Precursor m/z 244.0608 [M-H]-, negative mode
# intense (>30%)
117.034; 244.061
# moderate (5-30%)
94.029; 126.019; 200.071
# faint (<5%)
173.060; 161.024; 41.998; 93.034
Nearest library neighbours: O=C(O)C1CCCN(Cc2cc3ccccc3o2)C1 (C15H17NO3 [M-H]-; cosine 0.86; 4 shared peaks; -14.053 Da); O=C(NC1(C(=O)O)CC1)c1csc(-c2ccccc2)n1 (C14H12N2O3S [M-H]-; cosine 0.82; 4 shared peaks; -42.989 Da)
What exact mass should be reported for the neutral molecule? 245.0688
Which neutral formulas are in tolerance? C8H12ClN5O2 (+0.5 ppm), C11H13F2NOS (-2.1 ppm), C8H11F4NO3 (+2.3 ppm), C13H11NO4 (-3.0 ppm), C5H13ClFN5O3 (-4.2 ppm); 7 CHNOPSFCl formulas within 5 ppm
Chemical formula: C13H11NO4
Annotated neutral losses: CO2 (carbon dioxide) to 200.071
Which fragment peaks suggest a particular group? 41.998 = cyanate
Inferred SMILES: O=C(NC1(C(=O)O)CC1)c1cc2ccccc2o1
MS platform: Orbitrap ID-X
Energy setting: NCE 20%
